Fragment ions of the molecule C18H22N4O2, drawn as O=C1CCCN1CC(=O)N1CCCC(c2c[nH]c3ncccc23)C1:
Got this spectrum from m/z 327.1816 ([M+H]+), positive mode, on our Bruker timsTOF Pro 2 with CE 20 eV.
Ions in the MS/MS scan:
327.1818 : 999 = C18H23N4O2+; 202.1346 : 578 = C12H16N3+; 126.0555 : 561 = C6H8NO2+; 98.0606 : 345 = C5H8NO+; 185.1081 : 22 = C12H13N2+
CCS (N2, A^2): 170.2
